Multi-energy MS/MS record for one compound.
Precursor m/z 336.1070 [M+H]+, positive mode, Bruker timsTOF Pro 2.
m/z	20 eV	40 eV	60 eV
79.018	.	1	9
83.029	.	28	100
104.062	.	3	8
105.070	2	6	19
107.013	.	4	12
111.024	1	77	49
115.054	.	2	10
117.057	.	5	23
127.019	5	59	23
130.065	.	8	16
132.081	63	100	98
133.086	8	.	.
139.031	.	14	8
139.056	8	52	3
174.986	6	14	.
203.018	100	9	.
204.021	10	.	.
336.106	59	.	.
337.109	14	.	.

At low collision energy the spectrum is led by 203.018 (C8H8FO3S+); at high energy, 83.029 (C5H4F+) takes over.
{"fragments": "203.018 C8H8FO3S+; 174.986 C6H4FO3S+; 139.056 C8H8FO+; 132.081 C9H10N+; 130.065 C9H8N+; 117.057 C8H7N+; 111.024 C6H4FO+; 105.070 C8H9+", "formula": "C17H18FNO3S", "smiles": "c1cccc2c1CCN(S(=O)(=O)c1ccc(F)c(OCC)c1)C2", "name": "2-(3-ethoxy-4-fluorobenzenesulfonyl)-1,2,3,4-tetrahydroisoquinoline"}
